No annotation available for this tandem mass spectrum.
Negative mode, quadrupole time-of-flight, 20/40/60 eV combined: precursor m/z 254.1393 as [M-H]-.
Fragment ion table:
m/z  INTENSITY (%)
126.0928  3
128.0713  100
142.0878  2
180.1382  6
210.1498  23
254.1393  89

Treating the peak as [M-H]- leaves a neutral of 254.1393 + 1.0073 = 255.1466 Da.
Q: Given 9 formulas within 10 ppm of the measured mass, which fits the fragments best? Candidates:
C8H22ClN5O2 +1.5 ppm, 17%
C13H21NO4 -1.9 ppm, 100%
C7H22N5O3P +2.2 ppm, 83%
C11H20F3NO2 +7.7 ppm, 78%
C9H17N7O2 +8.6 ppm, 83%
Peak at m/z 210.1498: consistent with C12H20NO2- from C13H21NO4, impossible for C9H17N7O2.
C13H21NO4 explains the most fragment signal, so it is taken as the formula (-1.9 ppm, 4 rings plus double bonds).
Given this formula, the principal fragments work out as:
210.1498 C12H20NO2-, loss of carbon dioxide (CO2)
180.1382 C11H18NO-, loss of C2H2O3
128.0713 C6H10NO2-, loss of C7H10O2
Likely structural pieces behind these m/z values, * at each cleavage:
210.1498 *C1CCCN(C(=O)CC2CCCCO2)C1
128.0713 *N1CCCC(C(=O)O)C1
The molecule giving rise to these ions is O=C(O)C1CCCN(C(=O)CC2CCCCO2)C1 (C13H21NO4).
